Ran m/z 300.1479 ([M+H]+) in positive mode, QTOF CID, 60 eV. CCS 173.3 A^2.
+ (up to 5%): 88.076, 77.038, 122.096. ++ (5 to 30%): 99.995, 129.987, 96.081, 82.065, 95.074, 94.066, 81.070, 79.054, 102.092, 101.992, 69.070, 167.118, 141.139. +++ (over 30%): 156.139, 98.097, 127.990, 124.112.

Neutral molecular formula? C14H22ClN3O2. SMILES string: COCCN1CCC(CNC(=O)c2cc(Cl)c[nH]2)CC1. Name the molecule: 4-chloro-N-{[1-(2-methoxyethyl)piperidin-4-yl]methyl}-1H-pyrrole-2-carboxamide.
